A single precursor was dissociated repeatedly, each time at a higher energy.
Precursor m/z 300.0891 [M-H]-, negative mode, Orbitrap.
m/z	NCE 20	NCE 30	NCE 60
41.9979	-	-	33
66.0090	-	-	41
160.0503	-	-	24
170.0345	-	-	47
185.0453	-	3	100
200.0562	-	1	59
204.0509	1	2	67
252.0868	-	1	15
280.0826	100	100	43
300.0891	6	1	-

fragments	280.0826 C14H10N5O2-, 252.0868 C13H10N5O-, 204.0509 C8H6N5O2-, 41.9979 CNO-
formula	C14H12FN5O2
smiles	Cc1nc2nc(NC(=O)c3ccccc3F)[nH]n2c(=O)c1C
